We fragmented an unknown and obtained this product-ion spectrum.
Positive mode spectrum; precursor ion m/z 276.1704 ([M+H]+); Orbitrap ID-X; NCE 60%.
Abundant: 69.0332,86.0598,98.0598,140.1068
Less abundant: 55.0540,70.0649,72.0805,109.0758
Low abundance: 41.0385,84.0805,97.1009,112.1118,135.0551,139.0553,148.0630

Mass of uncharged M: 275.1634
What's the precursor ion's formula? C15H22N3O2+
Determine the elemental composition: C15H21N3O2
Elucidated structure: Cc1ccncc1NC(=O)C(C(C)C)N1CCCC1=O
